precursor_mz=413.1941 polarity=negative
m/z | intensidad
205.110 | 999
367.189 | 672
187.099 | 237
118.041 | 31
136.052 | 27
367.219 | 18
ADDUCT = [M+HCOO]-
CANDIDATE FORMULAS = C19H24N6O2 (-0.5 ppm), C14H27F3N6S (-3.0 ppm), C14H30ClFN6S (+9.2 ppm); 52 CHNOPSFCl formulas within 10 ppm
FORMULA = C19H24N6O2
PRECURSOR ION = C20H25N6O4-
FRAGMENTS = 367.189 C19H23N6O2-; 205.110 C10H13N4O-; 187.099 C10H11N4-; 118.041 C6H4N3-
NEUTRAL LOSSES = CH2O2 (formic acid from the adduct) to 367.189
RDBE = 11
SMILES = CCc1cnccc1CNC(=O)N1CCN(c2ncccc2C(N)=O)CC1
INSTRUMENT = Bruker timsTOF Pro 2
COLLISION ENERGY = 20/40/60 eV combined
CCS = 201.7
